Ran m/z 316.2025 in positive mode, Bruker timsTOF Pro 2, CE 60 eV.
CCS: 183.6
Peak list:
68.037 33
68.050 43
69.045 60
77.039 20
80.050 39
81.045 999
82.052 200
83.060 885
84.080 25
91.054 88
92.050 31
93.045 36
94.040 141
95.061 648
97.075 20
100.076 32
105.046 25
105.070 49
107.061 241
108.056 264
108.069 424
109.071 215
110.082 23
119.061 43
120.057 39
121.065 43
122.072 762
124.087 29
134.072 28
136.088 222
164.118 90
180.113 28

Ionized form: [M+H]+. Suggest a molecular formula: C18H25N3O2. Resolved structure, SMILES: CC(C)c1ccccc1OCC(O)CN1CCn2cncc2C1.
